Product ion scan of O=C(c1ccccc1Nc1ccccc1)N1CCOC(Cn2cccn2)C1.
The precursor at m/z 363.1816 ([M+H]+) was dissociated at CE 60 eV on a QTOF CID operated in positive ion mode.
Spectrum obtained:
166.0657 2 C12H8N+
167.0737 43 C12H9N+
178.0659 3 C13H8N+
195.0689 14
196.0762 100 C13H10NO+
